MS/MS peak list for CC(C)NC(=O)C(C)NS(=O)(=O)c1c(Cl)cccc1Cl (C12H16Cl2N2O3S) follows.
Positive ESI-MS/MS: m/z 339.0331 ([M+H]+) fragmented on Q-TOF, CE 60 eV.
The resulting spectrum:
Mass  norm. int. [%]  Ion
108.9847  85  C6H2Cl+
132.9612  35
144.9615  100
160.9561  22
172.9676  16
CCS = 169.9
